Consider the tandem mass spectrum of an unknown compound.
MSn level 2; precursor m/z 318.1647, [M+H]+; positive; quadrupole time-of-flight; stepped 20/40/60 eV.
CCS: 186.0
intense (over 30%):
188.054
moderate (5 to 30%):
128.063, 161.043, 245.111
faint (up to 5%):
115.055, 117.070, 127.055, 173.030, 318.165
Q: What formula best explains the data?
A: C17H23N3OS
Q: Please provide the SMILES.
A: Cc1ncsc1-c1ccc(CNC(C)(C)C(=O)N(C)C)cc1
